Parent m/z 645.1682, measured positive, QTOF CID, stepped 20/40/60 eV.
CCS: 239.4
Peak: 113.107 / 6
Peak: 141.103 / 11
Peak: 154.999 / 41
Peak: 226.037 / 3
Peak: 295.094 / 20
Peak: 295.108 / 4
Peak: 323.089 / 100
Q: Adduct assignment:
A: [2M+H]+
Q: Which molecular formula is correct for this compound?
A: C15H18N2O2S2
Q: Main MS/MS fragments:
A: 295.094 C14H19N2OS2+; 226.037 C10H12NOS2+; 154.999 C7H7S2+; 141.103 C7H13N2O+; 113.107 C6H13N2+
Q: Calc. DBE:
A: 8
Q: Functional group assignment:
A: amide, lactam, thioether, piperazine, thiophene
Q: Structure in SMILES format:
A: O=C(C1SCCc2sccc21)N1CCN(C2CC2)C(=O)C1
